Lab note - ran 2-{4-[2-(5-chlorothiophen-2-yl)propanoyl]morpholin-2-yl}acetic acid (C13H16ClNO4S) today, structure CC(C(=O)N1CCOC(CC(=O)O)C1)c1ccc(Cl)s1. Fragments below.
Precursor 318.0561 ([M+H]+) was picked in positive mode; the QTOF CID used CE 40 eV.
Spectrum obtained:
BIG PEAKS (30-100%): 144.988 | MID-SIZE PEAKS (5-30%): 86.060,109.011,110.018,128.071 | SMALL PEAKS (0-5%): 85.028,100.075,146.082
